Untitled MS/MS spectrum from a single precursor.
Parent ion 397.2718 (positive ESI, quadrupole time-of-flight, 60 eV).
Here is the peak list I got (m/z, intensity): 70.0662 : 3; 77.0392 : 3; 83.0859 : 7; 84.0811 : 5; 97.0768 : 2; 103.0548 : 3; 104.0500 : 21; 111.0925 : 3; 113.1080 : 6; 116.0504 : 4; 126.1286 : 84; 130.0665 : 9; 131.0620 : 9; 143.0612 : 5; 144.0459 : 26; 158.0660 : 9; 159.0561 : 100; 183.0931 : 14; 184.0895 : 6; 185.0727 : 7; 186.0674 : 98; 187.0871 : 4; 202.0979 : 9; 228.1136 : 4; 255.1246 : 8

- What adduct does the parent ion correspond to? [M+H]+
- Theoretical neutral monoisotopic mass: 396.2638
- Which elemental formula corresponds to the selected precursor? C22H33N6O+
- Fragmentation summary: 186.0674 C10H8N3O+; 183.0931 C12H11N2+; 144.0459 C9H6NO+; 126.1286 C8H16N+; 104.0500 C7H6N+
- Neutral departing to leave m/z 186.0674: C12H25N3
- What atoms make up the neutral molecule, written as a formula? C22H32N6O
- How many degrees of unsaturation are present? 10
- Structure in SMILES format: Cc1ccc(-n2cnnc2)c(C(=O)N2CCN(CCN3C(C)CCC3C)CC2)c1
